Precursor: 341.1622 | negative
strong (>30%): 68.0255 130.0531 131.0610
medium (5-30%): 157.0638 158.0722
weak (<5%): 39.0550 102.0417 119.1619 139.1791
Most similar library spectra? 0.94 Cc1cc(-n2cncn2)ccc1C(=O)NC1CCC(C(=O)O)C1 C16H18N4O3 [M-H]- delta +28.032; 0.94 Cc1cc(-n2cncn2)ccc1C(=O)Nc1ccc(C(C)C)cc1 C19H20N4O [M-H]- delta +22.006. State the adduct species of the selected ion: [M-H]-. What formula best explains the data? C18H22N4O3. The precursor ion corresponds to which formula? C18H21N4O3-. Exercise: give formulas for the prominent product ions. 158.0722 C9H8N3-; 68.0255 C2H2N3-. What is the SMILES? Cc1cc(-n2cncn2)ccc1C(=O)N1CCCCC1CCC(=O)O. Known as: 3-{1-[2-methyl-4-(1H-1,2,4-triazol-1-yl)benzoyl]piperidin-2-yl}propanoic acid. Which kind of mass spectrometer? Bruker timsTOF Pro 2. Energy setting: 60 eV. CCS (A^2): 189.9.
